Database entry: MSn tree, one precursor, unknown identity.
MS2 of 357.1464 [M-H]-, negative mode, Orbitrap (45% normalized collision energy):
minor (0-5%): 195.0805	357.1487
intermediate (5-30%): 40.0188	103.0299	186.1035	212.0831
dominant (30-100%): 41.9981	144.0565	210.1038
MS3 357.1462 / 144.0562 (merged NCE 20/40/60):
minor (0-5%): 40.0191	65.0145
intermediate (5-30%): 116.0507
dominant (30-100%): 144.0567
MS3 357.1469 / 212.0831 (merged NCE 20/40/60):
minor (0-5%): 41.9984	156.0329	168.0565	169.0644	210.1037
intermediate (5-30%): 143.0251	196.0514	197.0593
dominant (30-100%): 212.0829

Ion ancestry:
C20H17N6O-, minus C12H11N3O gives C8H6N3-
C20H17N6O-, minus C8H7N3 gives C12H10N3O-
FORMULA	C20H18N6O
SMILES	Cc1ncn(-c2ccc(NC(=O)c3cc(-c4ccccn4)n[nH]3)cc2)c1C
